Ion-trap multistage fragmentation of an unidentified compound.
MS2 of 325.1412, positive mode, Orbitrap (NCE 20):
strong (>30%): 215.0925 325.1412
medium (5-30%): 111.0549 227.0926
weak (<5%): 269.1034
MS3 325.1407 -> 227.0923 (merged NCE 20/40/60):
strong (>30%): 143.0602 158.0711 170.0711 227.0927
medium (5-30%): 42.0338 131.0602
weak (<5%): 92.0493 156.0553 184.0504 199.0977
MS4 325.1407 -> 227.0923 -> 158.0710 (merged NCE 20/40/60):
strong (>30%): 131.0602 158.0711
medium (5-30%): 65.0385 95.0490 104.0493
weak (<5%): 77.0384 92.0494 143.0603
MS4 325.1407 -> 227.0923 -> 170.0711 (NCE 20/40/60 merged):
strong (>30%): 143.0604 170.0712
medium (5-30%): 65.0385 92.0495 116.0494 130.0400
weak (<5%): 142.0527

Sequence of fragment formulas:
C16H17N6O2+ -(C4H6N2O)-> C12H11N4O+ -(C3H3NO)-> C9H8N3+
C16H17N6O2+ -(C4H6N2O)-> C12H11N4O+ -(C2H3NO)-> C10H8N3+
1. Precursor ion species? [M+H]+
2. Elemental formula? C16H16N6O2
3. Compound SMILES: Cc1noc(CCN2CC(O)=C(c3nc4ccccc4[nH]3)C2=N)n1
